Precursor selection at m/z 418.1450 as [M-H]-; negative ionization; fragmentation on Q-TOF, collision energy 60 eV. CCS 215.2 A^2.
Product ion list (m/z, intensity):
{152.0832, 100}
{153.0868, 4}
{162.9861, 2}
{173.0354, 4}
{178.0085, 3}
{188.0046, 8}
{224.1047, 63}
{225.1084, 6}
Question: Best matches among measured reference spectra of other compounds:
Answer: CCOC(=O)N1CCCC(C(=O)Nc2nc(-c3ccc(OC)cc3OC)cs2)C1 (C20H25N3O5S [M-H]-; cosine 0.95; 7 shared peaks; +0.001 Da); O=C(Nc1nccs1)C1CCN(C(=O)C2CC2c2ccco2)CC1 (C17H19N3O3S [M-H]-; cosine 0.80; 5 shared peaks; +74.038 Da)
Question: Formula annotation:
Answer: C20H25N3O5S
Question: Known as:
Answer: ethyl 4-{[4-(2,4-dimethoxyphenyl)-1,3-thiazol-2-yl]carbamoyl}piperidine-1-carboxylate
Question: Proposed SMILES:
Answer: CCOC(=O)N1CCC(C(=O)Nc2nc(-c3ccc(OC)cc3OC)cs2)CC1
